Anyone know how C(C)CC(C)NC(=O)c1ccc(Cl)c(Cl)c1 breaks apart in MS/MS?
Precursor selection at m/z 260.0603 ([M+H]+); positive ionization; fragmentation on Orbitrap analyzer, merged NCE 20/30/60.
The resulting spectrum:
41.0385 [45] "C3H5+", 43.0541 [60] "C3H7+", 44.0130 [279] "CH2NO+", 146.9762 [54] "C6H5Cl2+", 162.9702 [43], 172.9553 [335] "C7H3Cl2O+", 189.9825 [1000] "C7H6Cl2NO+", 260.0608 [302] "C12H16Cl2NO+"
